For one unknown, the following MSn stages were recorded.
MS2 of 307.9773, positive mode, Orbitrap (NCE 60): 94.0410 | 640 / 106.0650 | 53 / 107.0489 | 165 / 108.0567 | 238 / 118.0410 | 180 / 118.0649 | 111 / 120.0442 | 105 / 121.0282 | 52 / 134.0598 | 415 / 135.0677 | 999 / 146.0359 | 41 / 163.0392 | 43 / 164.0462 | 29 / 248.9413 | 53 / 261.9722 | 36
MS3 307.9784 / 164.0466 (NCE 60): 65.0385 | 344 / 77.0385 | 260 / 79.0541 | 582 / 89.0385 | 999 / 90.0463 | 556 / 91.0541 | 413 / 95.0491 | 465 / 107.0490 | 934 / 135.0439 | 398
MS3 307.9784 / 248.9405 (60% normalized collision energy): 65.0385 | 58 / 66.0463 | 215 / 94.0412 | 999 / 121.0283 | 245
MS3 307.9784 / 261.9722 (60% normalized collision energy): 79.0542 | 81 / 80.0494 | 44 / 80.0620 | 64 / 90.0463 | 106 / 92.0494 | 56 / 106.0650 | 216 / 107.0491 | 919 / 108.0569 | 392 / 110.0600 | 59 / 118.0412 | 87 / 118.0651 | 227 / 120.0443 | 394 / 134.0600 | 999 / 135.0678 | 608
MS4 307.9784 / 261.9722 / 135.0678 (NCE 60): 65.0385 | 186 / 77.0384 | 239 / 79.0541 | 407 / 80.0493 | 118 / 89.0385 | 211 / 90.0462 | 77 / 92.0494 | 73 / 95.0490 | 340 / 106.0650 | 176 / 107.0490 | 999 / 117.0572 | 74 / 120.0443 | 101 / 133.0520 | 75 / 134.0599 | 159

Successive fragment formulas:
C9H11INO3+, minus H3IN gives C9H8O3+
C9H11INO3+, minus C2H5NO gives C7H6IO2+
C9H11INO3+, minus CH2O2 gives C8H9INO+, minus I gives C8H9NO+
{"adduct": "[M+H]+", "formula": "C9H10INO3", "class": "Amino acids, peptides, and analogues", "np_class": "Amino acids and Peptides / Small peptides", "smiles": "NC(Cc1ccc(O)c(I)c1)C(=O)O", "name": "3-Iodo-L-tyrosine", "main_family": "Hominidae"}
